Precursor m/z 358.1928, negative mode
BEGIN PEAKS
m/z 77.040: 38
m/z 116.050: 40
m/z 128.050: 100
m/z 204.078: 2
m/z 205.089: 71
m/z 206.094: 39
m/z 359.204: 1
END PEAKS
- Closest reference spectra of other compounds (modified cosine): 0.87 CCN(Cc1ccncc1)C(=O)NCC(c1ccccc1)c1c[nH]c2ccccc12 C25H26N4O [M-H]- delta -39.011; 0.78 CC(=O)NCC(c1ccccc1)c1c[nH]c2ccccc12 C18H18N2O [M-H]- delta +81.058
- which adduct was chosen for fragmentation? [M-H]-
- Formula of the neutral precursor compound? C23H25N3O
- Report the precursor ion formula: C23H24N3O-
- Fragmentation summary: 205.089 C15H11N-, 128.050 C9H6N-, 116.050 C8H6N-
- Proposed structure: O=C(NCC(c1ccccc1)c1c[nH]c2ccccc12)N1CCC2(CC2)C1
- Instrument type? Bruker timsTOF Pro 2
- CE: 60 eV
- CCS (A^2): 189.6
